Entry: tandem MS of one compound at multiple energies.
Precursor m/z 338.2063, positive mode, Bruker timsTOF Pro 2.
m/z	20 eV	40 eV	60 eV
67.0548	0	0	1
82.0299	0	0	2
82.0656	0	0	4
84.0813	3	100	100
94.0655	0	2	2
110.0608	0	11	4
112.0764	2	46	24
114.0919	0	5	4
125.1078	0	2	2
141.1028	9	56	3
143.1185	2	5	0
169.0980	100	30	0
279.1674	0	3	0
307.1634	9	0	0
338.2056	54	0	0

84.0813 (C5H10N+) becomes the base peak at high energy, while 169.0980 (C8H13N2O2+) holds that role at low energy.
adduct: [M+H]+
fragments: 169.0980 C8H13N2O2+; 141.1028 C7H13N2O+; 112.0764 C6H10NO+; 84.0813 C5H10N+
formula: C15H26F3N3O2
name: N3-methyl-N1-(1,1,1-trifluoro-4,4-dimethylpentan-2-yl)piperidine-1,3-dicarboxamide
smiles: CNC(=O)C1CCCN(C(=O)NC(CC(C)(C)C)C(F)(F)F)C1
